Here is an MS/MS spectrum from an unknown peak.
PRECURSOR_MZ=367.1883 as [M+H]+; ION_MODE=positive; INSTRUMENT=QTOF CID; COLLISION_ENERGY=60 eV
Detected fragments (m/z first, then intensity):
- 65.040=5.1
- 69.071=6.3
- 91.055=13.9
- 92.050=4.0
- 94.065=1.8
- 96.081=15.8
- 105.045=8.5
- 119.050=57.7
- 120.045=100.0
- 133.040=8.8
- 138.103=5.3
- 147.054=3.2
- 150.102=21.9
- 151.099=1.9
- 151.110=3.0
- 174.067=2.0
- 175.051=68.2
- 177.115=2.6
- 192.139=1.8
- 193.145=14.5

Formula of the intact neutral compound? C19H22N6O2. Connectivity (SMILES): Cc1ccc(-c2cc(C(=O)N3CCn4c(nnc4C4CCCC4)C3)[nH]n2)o1.
